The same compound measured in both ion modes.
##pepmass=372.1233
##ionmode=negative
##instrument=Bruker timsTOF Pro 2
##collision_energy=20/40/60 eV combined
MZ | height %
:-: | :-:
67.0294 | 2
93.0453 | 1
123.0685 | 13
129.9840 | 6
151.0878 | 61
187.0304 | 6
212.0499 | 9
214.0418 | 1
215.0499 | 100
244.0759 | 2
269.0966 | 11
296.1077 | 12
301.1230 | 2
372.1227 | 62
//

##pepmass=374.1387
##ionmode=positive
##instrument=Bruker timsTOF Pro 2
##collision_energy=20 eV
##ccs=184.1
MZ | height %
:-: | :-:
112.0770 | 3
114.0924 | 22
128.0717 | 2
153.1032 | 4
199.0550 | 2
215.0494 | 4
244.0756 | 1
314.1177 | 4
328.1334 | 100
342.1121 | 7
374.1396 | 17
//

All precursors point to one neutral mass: 373.1306 from 372.1233 as [M-H]-; 373.1314 from 374.1387 as [M+H]+.
formula	C15H23N3O6S
fragments	from the [M+H]+ precursor, 342.1121 C14H20N3O5S+, 328.1334 C14H22N3O4S+, 215.0494 C8H11N2O3S+, 153.1032 C8H13N2O+, 114.0924 C6H12NO+
smiles	COCC1(C(=O)O)CCCN1S(=O)(=O)c1cnn(C2CCOCC2)c1
